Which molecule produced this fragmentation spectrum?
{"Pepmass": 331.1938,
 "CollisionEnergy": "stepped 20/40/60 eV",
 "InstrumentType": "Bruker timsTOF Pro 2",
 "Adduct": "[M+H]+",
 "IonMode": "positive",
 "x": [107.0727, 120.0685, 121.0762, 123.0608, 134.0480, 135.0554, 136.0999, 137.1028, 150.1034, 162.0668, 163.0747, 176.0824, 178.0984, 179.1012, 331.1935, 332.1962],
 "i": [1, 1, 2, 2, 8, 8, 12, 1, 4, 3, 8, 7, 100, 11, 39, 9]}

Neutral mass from [M+H]+: 331.1938 - 1.0073 = 330.1865 Da.
28 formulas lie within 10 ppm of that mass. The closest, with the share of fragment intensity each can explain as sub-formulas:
C15H24F2N4O2 -0.6 ppm, 82%
C18H23FN4O +2.8 ppm, 87%
C10H22N10O3 -3.4 ppm, 82%
best_formula=C18H23FN4O ppm_error=+2.8 rdbe=9
Main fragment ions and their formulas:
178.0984 C9H12N3O+, loss of C9H12FN
176.0824 C9H10N3O+, loss of C9H14FN
163.0747 C8H9N3O+, loss of C10H15FN
162.0668 C8H8N3O+, loss of C10H16FN
136.0999 C8H12N2+, loss of C10H12FN2O
135.0554 C7H7N2O+, loss of C11H17FN2
134.0480 C7H6N2O+, loss of C11H18FN2
Possible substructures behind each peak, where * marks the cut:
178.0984 *C(=O)NCc1ccnc(N(C)C)c1
176.0824 *C(=O)NCc1ccnc(N(C)C)c1
136.0999 *Cc1ccnc(N(C)C)c1
135.0554 *C(=O)NCc1ccnc(*)c1
Solution: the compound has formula C18H23FN4O and SMILES CC(c1ccccc1F)N(C)C(=O)NCc1ccnc(N(C)C)c1.
